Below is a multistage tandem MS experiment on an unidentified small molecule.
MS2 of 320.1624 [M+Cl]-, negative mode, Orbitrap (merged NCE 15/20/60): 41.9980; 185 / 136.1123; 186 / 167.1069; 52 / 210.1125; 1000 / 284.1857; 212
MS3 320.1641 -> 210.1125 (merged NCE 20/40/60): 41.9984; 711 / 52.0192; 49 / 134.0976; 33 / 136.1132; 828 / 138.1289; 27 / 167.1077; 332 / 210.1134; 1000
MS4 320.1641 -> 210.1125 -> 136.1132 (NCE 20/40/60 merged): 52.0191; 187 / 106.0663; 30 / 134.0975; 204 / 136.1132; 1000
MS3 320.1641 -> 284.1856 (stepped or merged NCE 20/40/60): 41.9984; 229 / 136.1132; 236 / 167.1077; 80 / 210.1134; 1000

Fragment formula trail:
C15H27ClNO4- -(C4H11ClO)-> C11H16NO3- -(C2H2O3)-> C9H14N-
C15H27ClNO4- -(ClH)-> C15H26NO4-
FORMULA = C15H27NO4
NAME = N-Boc-(R)-2-amino-4-cyclohexylbutanoic acid
SMILES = CC(C)(C)OC(=O)NC(CCC1CCCCC1)C(=O)O
